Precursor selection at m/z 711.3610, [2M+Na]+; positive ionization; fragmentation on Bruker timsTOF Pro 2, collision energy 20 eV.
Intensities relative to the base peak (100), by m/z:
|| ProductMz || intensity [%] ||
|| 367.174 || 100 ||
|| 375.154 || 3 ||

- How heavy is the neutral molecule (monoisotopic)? 344.1848
- MolecularFormula: C18H24N4O3
